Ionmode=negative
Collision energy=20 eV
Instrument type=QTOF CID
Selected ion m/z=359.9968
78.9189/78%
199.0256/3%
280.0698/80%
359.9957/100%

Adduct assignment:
[M-H]-
Which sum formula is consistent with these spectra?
C13H11BrF3N3O
Interpreted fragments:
280.0698 C13H9F3N3O-; 78.9189 Br-
What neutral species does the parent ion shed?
BrH (hydrogen bromide) to 280.0698
Structure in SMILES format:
CCc1n[nH]c(NC(=O)c2cccc(C(F)(F)F)c2)c1Br
Q: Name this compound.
N-(4-bromo-3-ethyl-1H-pyrazol-5-yl)-3-(trifluoromethyl)benzamide
